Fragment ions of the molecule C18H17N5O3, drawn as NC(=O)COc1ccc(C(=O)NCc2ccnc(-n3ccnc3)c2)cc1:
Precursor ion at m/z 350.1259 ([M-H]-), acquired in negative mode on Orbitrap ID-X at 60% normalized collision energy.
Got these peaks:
strong (>30%): 92.026 92.050 93.034 108.021 144.056
medium (5-30%): 41.998 67.030 120.021
